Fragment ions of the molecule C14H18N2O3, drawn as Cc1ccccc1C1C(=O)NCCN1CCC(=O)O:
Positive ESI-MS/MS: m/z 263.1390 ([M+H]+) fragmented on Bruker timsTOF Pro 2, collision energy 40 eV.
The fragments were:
strong (>30%): 105.0701 132.0811
medium (5-30%): 71.0611 77.0392 103.0547 174.0920 192.1025
weak (<5%): 79.0548 96.0447 120.0809 146.0969
Ion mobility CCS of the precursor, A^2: 158.1
